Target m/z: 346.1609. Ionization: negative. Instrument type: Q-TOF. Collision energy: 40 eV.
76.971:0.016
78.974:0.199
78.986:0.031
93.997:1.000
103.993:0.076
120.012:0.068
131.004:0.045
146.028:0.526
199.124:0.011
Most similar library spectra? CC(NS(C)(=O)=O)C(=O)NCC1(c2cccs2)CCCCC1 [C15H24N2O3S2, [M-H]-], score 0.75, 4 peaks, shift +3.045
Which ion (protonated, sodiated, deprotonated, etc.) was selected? [M-H]-
Give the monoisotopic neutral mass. 347.1679
Formulas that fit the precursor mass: C15H26FN3O3S (+0.8 ppm), C17H30ClNO2S (-1.2 ppm), C12H25ClF3N5O (-5.2 ppm), C10H24F3N7OS (-9.6 ppm), C9H27Cl2N9O (-9.8 ppm); 48 CHNOPSFCl formulas within 10 ppm
What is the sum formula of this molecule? C15H26FN3O3S
What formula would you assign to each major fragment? 146.028 C5H8NO2S-, 131.004 C4H5NO2S-, 120.012 C3H6NO2S-, 93.997 CH4NO2S-, 78.986 CH3O2S-, 78.974 HNO2S-
Identified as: 3-(2-fluoroethyl)-N-(3-methanesulfonamidocyclobutyl)-8-azabicyclo[3.2.1]octane-8-carboxamide
Molecular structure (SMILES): CS(=O)(=O)NC1CC(NC(=O)N2C3CCC2CC(CCF)C3)C1
